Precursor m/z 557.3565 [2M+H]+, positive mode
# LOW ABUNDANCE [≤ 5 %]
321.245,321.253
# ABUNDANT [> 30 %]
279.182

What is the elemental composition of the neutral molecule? C14H22N4O2. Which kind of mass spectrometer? Bruker timsTOF Pro 2. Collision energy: 20 eV. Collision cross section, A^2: 233.9.
